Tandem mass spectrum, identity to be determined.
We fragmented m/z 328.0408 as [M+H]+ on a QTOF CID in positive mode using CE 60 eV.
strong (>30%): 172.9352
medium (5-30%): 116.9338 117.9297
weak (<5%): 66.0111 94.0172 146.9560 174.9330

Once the [M+H]+ adduct is accounted for, M = 328.0408 - 1.0073 = 327.0335 Da.
Elemental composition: C11H14BrN5O2, +1.3 ppm, RDBE 7.
How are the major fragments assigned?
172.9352 C4H2BrN2O+, loss of C7H13N3O
146.9560 C3H4BrN2+, loss of C8H11N3O2
Here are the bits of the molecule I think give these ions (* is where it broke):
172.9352 *C(=O)c1c(Br)cnn1*
146.9560 *c1c(Br)cnn1*
In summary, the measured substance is CCn1ncc(Br)c1C(=O)NC(C)c1noc(C)n1, of composition C11H14BrN5O2.
